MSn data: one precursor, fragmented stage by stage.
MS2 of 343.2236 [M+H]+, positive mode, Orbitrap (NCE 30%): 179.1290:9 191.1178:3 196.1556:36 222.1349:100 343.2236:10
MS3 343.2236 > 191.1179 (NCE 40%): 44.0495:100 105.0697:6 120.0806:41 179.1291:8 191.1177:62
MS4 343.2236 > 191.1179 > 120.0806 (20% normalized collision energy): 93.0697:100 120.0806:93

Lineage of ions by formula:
C18H27N6O+ -(C7H12N4)-> C11H15N2O+ -(C3H5NO)-> C8H10N+
formula	C18H26N6O
smiles	Cc1cc(N(C)C)nc(NCCNC(=O)Nc2ccc(C)c(C)c2)n1
